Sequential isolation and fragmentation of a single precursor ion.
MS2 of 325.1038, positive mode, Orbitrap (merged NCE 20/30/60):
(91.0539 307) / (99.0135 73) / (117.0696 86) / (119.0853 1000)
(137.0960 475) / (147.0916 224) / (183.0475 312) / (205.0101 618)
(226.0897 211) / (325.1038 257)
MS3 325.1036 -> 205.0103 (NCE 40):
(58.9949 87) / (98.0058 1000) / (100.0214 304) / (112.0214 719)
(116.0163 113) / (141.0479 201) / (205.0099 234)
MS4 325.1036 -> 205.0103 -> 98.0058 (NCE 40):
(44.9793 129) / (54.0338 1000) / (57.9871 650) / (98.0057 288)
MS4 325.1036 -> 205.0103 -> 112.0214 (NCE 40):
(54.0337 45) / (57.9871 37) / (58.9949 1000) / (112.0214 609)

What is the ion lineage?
C15H21N2O2S2+ -(C9H12)-> C6H9N2O2S2+ -(C2H5NO2S)-> C4H4NS+
C15H21N2O2S2+ -(C9H12)-> C6H9N2O2S2+ -(CH3NO2S)-> C5H6NS+
Adduct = [M+H]+
Formula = C15H20N2O2S2
Smiles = Cc1cc(C)c(S(=O)(=O)N(C)CCc2nccs2)c(C)c1
